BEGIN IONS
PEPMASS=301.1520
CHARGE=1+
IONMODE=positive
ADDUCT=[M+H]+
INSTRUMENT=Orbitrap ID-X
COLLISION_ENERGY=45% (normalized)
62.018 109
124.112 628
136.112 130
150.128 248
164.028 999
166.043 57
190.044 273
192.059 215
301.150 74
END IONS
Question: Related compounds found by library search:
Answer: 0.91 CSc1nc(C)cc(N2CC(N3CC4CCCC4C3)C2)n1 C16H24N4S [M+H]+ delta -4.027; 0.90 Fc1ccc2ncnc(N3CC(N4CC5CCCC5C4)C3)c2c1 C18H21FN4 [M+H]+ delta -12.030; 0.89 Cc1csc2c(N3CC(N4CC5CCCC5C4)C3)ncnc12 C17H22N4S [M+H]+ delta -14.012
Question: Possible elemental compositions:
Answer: C13H16N8O (+0.1 ppm), C15H19F3N2O (-0.7 ppm), C17H23ClF2 (-3.0 ppm), C12H20N4O5 (+4.5 ppm), C12H20F4N2O2 (-4.6 ppm); 15 CHNOPSFCl formulas within 5 ppm
Question: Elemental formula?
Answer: C15H19F3N2O
Question: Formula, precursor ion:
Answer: C15H20F3N2O+
Question: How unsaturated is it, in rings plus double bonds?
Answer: 6
Question: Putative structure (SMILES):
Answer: O=C(CN1CCC(C(F)(F)F)CC1)NCc1ccccc1
